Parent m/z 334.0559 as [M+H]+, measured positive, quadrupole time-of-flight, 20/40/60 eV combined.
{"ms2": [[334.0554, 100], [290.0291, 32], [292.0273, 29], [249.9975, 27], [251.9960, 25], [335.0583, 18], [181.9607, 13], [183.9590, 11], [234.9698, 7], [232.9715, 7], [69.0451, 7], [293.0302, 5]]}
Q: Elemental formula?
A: C15H16BrN3O
Q: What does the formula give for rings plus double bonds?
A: 9
Q: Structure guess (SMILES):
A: OC1CC(CNc2ccnc(-c3ccc(Br)cc3)n2)C1
